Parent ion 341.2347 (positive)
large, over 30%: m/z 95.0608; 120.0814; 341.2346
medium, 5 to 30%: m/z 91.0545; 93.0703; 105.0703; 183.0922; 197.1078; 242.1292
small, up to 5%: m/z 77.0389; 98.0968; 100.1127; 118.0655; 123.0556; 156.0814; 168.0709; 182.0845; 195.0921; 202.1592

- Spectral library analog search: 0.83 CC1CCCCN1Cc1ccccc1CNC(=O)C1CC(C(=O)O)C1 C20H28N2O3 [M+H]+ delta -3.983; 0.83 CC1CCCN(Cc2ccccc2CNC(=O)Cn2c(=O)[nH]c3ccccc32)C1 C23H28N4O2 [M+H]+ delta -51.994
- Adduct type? [M+H]+
- Possible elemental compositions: C17H29FN4O2 (-0.1 ppm), C20H28N4O (+3.3 ppm), C20H36S2 (+4.6 ppm), C12H32N6O3S (+5.2 ppm), C13H25FN10 (+7.8 ppm); 20 CHNOPSFCl formulas within 10 ppm
- So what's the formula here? C20H28N4O
- Interpreted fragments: 242.1292 C14H16N3O+; 197.1078 C13H13N2+; 120.0814 C8H10N+; 95.0608 C5H7N2+; 93.0703 C7H9+
- Which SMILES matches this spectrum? Cn1cc(CC(=O)NCc2ccccc2CN2CCCCCC2)cn1
- Which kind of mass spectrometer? Bruker timsTOF Pro 2
- CE: stepped 20/40/60 eV
- CCS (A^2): 185.0
